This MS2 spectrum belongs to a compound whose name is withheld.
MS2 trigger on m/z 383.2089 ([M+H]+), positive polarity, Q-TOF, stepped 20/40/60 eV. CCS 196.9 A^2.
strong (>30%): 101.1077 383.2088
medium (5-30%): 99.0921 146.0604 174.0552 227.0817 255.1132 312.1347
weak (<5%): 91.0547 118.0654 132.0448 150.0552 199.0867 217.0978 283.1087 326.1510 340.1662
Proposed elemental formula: C21H26N4O3
What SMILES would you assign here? c1(C2CCC2)nc(C(=O)Nc2cccc(CC(=O)N3CCN(C)CC3)c2)co1
